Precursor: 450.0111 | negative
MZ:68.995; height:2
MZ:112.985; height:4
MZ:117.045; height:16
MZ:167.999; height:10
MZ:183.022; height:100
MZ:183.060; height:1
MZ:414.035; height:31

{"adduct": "[M+Cl]-", "formula": "C16H18ClN3O4S2", "groups": "aniline nitrogen, sulfonamide, benzene ring, aryl chloride", "smiles": "c1ccc2c(c1)N(CCNS(=O)(=O)Cc1ccc(Cl)cc1)S(=O)(=O)N2C", "instrument": "Orbitrap ID-X", "collision_energy": "stepped or merged NCE 15/20/60"}
